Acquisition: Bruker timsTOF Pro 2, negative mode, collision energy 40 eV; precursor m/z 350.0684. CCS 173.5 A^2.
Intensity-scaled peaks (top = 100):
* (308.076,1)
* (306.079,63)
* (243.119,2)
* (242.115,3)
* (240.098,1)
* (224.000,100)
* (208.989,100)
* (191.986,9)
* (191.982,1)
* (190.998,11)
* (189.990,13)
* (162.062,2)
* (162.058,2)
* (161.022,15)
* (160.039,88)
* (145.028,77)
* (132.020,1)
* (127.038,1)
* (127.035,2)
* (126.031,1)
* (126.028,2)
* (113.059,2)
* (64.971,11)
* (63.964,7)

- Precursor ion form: [M-H]-
- What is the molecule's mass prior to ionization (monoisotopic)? 351.0752
- What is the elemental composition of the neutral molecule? C14H16F3NO4S
- Can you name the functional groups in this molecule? carboxylic acid, sulfonamide, benzene ring, pyrrolidine, trifluoromethyl
- Identified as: 3-{1-[3-(trifluoromethyl)benzenesulfonyl]pyrrolidin-2-yl}propanoic acid
- SMILES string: O=C(O)CCC1CCCN1S(=O)(=O)c1cccc(C(F)(F)F)c1
